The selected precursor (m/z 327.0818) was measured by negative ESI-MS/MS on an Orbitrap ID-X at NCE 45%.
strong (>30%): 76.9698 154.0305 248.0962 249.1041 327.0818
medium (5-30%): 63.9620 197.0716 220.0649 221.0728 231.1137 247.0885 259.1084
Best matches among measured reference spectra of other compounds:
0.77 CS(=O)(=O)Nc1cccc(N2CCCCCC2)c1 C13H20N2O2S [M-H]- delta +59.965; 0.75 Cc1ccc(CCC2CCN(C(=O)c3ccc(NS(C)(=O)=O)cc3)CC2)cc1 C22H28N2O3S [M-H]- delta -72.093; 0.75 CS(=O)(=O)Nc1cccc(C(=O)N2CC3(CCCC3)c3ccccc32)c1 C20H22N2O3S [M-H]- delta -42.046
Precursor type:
[M-H]-
Formula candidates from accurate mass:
C14H17FN2O4S (-0.7 ppm), C14H14F6O2 (-2.2 ppm), C15H21O4PS (-2.3 ppm), C15H18F2N2S2 (+3.4 ppm), C15H13FN6S (-4.8 ppm); 38 CHNOPSFCl formulas within 5 ppm
Identify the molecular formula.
C14H17FN2O4S
What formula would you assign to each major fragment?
249.1041 C13H14FN2O2-, 248.0962 C13H13FN2O2-, 76.9698 CHO2S-
Title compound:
N-(2-fluoro-5-{7-oxa-4-azaspiro[2.5]octane-4-carbonyl}phenyl)methanesulfonamide
Predicted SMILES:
CS(=O)(=O)Nc1cc(C(=O)N2CCOCC23CC3)ccc1F
